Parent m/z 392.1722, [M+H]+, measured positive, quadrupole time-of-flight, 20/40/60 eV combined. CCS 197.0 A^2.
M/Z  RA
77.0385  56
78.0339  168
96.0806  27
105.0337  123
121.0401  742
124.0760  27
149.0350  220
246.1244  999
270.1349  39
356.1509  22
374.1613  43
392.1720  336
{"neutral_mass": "391.1644", "precursor_ion": "C21H22N5O3+", "fragments": "374.1613 C21H20N5O2+, 270.1349 C14H16N5O+, 246.1244 C13H16N3O2+, 149.0350 C7H5N2O2+, 121.0401 C6H5N2O+, 105.0337 C7H5O+, 78.0339 C5H4N+, 77.0385 C6H5+", "neutral_losses": "H2O (water) to 374.1613", "diagnostic_ions": "77.0385 = phenyl", "formula": "C21H21N5O3", "rdbe": "14", "groups": "amide; benzene ring; pyridine", "name": "6-[2-(5-phenyl-1,2,4-oxadiazol-3-yl)azepane-1-carbonyl]pyridine-3-carboxamide", "smiles": "NC(=O)c1ccc(C(=O)N2CCCCCC2c2noc(-c3ccccc3)n2)nc1"}
